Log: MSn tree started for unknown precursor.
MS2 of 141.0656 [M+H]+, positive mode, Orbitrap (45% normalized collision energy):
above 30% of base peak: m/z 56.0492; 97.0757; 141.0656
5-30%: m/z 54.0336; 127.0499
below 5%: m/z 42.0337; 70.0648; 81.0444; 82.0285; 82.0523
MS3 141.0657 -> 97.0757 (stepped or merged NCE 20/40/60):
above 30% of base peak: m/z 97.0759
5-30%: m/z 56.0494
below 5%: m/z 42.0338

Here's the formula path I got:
C6H9N2O2+ -(CO2)-> C5H9N2+
Question: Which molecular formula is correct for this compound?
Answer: C6H8N2O2
Question: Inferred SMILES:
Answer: Cc1ncc(C(=O)O)n1C
